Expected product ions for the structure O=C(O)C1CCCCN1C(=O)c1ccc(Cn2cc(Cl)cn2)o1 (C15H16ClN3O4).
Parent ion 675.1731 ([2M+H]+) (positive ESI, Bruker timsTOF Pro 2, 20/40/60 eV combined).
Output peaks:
# large (above 30% of base peak)
236.0915
# medium (5-30%)
84.0825; 190.0874; 192.1035
